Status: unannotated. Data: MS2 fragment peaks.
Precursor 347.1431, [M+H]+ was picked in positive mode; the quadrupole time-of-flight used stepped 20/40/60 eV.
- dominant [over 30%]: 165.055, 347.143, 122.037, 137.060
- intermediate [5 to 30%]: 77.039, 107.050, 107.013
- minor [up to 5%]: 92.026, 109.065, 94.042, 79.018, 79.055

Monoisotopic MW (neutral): 346.1351. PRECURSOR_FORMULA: C18H23N2O3S+. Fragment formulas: 165.055 C9H9O3+; 137.060 C8H9O2+; 122.037 C7H6O2+; 107.050 C7H7O+; 77.039 C6H5+. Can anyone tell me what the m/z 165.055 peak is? C9H9O3+. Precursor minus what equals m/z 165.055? C9H14N2S. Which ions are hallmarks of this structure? 77.039 = phenyl. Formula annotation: C18H22N2O3S. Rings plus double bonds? 9. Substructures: amide, methoxy, benzene ring, piperidine, thiazole. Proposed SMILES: COc1cc(OC)cc(C(=O)N2CCC(c3nc(C)cs3)CC2)c1.
